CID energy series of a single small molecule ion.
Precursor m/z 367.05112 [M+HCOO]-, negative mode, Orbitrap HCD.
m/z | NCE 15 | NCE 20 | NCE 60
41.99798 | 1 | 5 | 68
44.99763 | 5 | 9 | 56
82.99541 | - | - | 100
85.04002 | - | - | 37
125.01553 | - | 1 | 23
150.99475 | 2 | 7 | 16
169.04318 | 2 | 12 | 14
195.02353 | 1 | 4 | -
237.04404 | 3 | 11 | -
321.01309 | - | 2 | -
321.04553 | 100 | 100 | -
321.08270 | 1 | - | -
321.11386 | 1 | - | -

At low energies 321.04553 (C15H14ClN2O2S-) dominates the spectrum; 82.99541 (C4H3S-) does so at high energies.
- Fragment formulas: 321.04553 C15H14ClN2O2S-, 237.04404 C11H10ClN2O2-, 82.99541 C4H3S-, 41.99798 CNO-
- Which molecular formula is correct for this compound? C15H15ClN2O2S
- Compound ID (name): N-(2-{[(4-chlorophenyl)acetyl]amino}ethyl)thiophene-2-carboxamide
- Proposed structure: O=C(Cc1ccc(Cl)cc1)NCCNC(=O)c1cccs1
